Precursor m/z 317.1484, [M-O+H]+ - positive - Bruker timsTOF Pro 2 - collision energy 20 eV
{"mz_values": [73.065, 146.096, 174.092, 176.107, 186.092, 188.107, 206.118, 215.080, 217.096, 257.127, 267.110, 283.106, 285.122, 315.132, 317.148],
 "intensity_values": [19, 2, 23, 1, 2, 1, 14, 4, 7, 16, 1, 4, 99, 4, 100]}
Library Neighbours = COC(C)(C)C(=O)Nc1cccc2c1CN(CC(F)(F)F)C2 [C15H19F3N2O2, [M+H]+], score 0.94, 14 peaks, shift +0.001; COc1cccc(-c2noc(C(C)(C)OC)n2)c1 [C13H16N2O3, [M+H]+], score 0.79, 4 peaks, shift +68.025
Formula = C17H20N2O5
Fragments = 285.122 C16H17N2O3+; 257.127 C15H17N2O2+; 73.065 C4H9O+
Neutral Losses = CH4O (methanol) to 285.122
Smiles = COCC1(C(=O)O)CCN(C(=O)c2cc3cc(OC)ccc3[nH]2)C1
